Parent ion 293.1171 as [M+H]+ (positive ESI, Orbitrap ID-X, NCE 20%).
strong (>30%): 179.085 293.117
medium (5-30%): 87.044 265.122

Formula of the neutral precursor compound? C11H20N2O5S
Output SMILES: CCS(=O)(=O)N1CCN(C(=O)C2COCCO2)CC1
